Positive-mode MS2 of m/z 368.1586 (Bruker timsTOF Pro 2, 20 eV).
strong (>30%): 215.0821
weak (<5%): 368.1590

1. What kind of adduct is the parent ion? [M+H]+
2. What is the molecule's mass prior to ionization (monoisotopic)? 367.1508
3. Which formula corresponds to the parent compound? C18H20F3N3O2
4. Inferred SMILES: FC(F)(F)C1CCCN(Cc2c[nH]nc2-c2ccc3c(c2)OCCO3)C1
5. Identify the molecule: 1-{[3-(2,3-dihydro-1,4-benzodioxin-6-yl)-1H-pyrazol-4-yl]methyl}-3-(trifluoromethyl)piperidine
